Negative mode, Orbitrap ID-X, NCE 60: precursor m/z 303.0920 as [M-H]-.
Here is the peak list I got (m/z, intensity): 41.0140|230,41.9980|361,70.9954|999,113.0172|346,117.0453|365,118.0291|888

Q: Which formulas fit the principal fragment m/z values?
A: 117.0453 C7H5N2-, 41.9980 CNO-, 41.0140 CHN2-
Q: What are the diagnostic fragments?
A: 41.9980 = cyanate
Q: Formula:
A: C14H16N4O2S
Q: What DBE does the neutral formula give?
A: 9
Q: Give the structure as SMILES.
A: CCOc1ccccc1C=NNC(=O)c1sc(N)nc1C
